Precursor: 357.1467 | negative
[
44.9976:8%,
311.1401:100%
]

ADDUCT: [M+HCOO]-
NEUTRAL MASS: 312.1474
CANDIDATE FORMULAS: C11H26ClN4O2P (+1.0 ppm), C10H22ClFN6O2 (+2.6 ppm), C18H20N2O3 (+3.5 ppm), C16H22F2N2S (+4.2 ppm); 18 CHNOPSFCl formulas within 5 ppm
FORMULA: C18H20N2O3
FRAGMENTS: 311.1401 C18H19N2O3-
SMILES: COCCNC(=O)c1cccc(NC(=O)Cc2ccccc2)c1
INSTRUMENT: Orbitrap ID-X
COLLISION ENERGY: NCE 15%
